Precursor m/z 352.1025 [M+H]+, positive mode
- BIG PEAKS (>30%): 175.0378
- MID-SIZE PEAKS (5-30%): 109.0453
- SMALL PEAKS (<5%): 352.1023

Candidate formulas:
C19H20Cl2FN (-1.3 ppm), C15H12F3N5O2 (+2.6 ppm), C12H25Cl2FNO3P (+5.4 ppm), C10H21ClF2N3O4P (+7.4 ppm), C11H23ClFNO6S (+9.6 ppm); 93 CHNOPSFCl formulas within 10 ppm
What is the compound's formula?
C15H12F3N5O2
Mass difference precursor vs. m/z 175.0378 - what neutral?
C7H7N5O
Which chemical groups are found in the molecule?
amide; benzene ring; pyridine; trifluoromethyl
Structure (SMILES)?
Cn1nnc2c(C(=O)NCc3ccc(OC(F)(F)F)cc3)ccnc21
Instrument:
Bruker timsTOF Pro 2
Collision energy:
20/40/60 eV combined
CCS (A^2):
182.1
